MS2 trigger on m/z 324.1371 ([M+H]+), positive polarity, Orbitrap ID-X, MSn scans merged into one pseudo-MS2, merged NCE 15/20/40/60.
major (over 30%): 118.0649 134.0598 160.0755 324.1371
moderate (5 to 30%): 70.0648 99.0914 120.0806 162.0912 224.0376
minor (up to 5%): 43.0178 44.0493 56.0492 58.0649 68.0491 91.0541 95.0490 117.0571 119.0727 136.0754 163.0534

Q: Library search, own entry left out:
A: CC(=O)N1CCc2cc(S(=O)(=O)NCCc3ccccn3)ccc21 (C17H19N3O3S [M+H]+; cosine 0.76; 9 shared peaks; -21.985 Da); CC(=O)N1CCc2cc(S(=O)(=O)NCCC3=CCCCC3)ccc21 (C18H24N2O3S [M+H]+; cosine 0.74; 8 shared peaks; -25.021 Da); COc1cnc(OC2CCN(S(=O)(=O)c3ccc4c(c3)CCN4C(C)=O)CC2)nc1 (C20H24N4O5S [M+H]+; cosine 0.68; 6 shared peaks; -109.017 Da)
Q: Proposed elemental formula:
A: C15H21N3O3S
Q: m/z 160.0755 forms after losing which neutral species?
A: C5H12N2O2S
Q: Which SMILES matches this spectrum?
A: CC(=O)N1CCc2cc(S(=O)(=O)N3CCCNCC3)ccc21
